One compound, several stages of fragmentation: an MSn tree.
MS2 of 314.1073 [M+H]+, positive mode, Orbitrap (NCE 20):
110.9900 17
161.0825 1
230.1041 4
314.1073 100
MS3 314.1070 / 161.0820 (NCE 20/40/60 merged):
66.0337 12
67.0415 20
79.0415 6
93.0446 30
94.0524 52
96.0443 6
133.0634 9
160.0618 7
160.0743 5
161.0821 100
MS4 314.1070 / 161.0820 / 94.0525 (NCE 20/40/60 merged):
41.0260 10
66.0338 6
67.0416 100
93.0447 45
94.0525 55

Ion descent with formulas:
C15H16N5OS+, minus C7H7NOS gives C8H9N4+, minus C3H3N2 gives C5H6N2+
Assigned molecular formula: C15H15N5OS. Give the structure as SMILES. O=C(c1cccs1)N1CCN(c2nnc3ccccn23)CC1. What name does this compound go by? 1-(THIOPHENE-2-CARBONYL)-4-{[1,2,4]TRIAZOLO[4,3-A]PYRIDIN-3-YL}PIPERAZINE.
